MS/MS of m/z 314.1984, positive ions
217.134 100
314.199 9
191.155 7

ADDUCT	[M+H]+
FORMULA	C17H23N5O
SMILES	CN1CC(CNC(=O)NCc2cc[nH]n2)C(c2ccccc2)C1
INSTRUMENT	Bruker timsTOF Pro 2
COLLISION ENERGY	20 eV
CCS	176.8
